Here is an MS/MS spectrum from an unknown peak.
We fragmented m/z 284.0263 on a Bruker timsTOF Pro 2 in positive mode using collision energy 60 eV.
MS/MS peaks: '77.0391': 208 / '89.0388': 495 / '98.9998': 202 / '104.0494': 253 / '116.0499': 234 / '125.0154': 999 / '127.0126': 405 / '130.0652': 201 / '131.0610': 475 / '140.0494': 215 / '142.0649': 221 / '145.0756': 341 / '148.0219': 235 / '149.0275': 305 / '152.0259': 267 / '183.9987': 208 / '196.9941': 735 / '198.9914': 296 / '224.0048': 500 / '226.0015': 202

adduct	[M+H]+
formula	C11H10ClN3O2S
smiles	c1(-n2cnnc2SCC(=O)O)ccc(C)c(Cl)c1
